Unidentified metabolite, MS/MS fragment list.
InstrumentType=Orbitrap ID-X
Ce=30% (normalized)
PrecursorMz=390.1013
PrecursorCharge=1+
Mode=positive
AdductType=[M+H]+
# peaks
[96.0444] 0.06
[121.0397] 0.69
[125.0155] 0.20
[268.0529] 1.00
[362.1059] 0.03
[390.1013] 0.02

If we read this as [M+H]+, the neutral should be 390.1013 - 1.0073 = 389.0940 Da.
At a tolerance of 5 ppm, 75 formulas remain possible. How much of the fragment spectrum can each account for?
C17H13F2N5O4 +1.2 ppm, 100%
C14H14F3N5O5 -1.7 ppm, 100%
C22H16ClN3O2 +2.4 ppm, 100%
In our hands C22H16ClN3O2 and C17H13F2N5O4 covered the product ions equally; we went with C22H16ClN3O2 (+2.4 ppm, RDBE 16).
MS2 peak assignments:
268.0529 C16H11ClNO+, loss of C6H6N2O
125.0155 C7H6Cl+, loss of C15H11N3O2; chlorobenzyl
121.0397 C6H5N2O+, loss of C16H12ClNO
Molecule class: Indoles and derivatives / N-alkylindoles
Compound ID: Indibulin; molecular formula C22H16ClN3O2; SMILES O=C(Nc1ccncc1)C(=O)c1cn(Cc2ccc(Cl)cc2)c2ccccc12
